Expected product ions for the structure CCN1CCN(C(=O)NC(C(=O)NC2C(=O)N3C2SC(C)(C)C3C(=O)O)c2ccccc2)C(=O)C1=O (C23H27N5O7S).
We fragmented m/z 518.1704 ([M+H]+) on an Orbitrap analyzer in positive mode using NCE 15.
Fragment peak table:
mz	int	Annotation
143.0813	999	C6H11N2O2+
160.0426	188	C6H10NO2S+
274.1191	32	C14H16N3O3+
